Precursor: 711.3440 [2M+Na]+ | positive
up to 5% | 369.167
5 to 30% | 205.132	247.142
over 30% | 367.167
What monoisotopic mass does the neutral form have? 344.1770
Chemical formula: C16H28N2O4S
What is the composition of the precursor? C32H56N4NaO8S2+
Annotate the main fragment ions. 247.142 C12H20N2NaO2+; 205.132 C10H18N2NaO+
Structure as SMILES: C1CC(=O)N(CC2CCCCN2C(=O)CS(=O)(=O)C(C)(C)C)C1
Which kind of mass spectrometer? Bruker timsTOF Pro 2
Energy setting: 40 eV
Collision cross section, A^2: 253.2
